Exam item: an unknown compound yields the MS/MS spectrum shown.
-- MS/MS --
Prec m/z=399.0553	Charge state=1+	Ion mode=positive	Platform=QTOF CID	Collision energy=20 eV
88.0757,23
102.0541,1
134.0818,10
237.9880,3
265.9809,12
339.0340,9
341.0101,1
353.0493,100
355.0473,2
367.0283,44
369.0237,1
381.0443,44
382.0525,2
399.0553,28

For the [M+H]+ case the neutral comes to 399.0553 - 1.0073 = 398.0480 Da.
The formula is C16H19BrN2O5 (+0.7 ppm, RDBE 8).
Going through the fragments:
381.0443 C16H18BrN2O4+, loss of water (H2O)
367.0283 C15H16BrN2O4+, loss of methanol (CH4O)
353.0493 C15H18BrN2O3+, loss of formic acid (or H2O + CO) (CH2O2)
339.0340 C14H16BrN2O3+, loss of acetic acid (C2H4O2)
265.9809 C11H9BrNO2+, loss of C5H11NO3
134.0818 C5H12NO3+, loss of C11H8BrNO2
88.0757 C4H10NO+, loss of C12H10BrNO4
In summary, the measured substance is COCCN(CC(=O)O)C(=O)C1CCN(c2ccccc2Br)C1=O, of composition C16H19BrN2O5.
